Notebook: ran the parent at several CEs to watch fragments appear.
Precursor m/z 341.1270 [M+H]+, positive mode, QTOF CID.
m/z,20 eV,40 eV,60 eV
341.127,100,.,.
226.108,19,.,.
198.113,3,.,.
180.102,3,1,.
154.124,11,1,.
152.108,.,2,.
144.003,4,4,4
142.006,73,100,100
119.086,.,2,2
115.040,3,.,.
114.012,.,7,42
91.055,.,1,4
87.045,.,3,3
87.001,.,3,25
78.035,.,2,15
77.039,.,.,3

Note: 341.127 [C16H22ClN2O4+] is the top peak at low CE, replaced by 142.006 [C6H5ClNO+] once the energy is high.
Fragments: 226.108 C11H16NO4+; 154.124 C9H16NO+; 142.006 C6H5ClNO+; 114.012 C5H5ClN+; 78.035 C5H4N+
Formula: C16H21ClN2O4
Name: (2R,5S)-5-[1-(4-chloro-1-methyl-1H-pyrrole-2-carbonyl)piperidin-4-yl]oxolane-2-carboxylic acid
Smiles: O1C(C(=O)O)CCC1C1CCN(C(=O)c2cc(Cl)cn2C)CC1
